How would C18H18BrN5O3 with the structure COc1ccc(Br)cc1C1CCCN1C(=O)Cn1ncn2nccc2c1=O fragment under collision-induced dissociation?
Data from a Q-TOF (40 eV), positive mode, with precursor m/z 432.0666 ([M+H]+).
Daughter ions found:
DOMINANT, above 30% of base peak | 149.0467,160.0891
INTERMEDIATE, 5-30% | 95.0250,256.0332
MINOR, below 5% | 145.0650,159.0813,177.0414
